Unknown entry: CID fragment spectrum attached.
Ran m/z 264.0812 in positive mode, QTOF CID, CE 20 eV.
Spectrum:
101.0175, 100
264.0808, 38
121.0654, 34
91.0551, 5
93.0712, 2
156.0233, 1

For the [M+H]+ case the neutral comes to 264.0812 - 1.0073 = 263.0739 Da.
Accurate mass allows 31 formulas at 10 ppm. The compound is C12H13N3O2S (+4.1 ppm, 8 rings plus double bonds).
Candidate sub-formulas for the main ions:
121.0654 C8H9O+, loss of C4H5N3OS
101.0175 C3H5N2S+, loss of C9H9NO2
91.0551 C7H7+, loss of C5H7N3O2S; benzyl/tropylium
Pieces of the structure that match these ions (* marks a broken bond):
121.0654 *Cc1ccccc1OC
101.0175 *c1snnc1C
91.0551 *Cc1ccccc1*
Taken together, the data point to N-[(2-methoxyphenyl)methyl]-4-methyl-1,2,3-thiadiazole-5-carboxamide (C12H13N3O2S; COc1ccccc1CNC(=O)c1snnc1C).
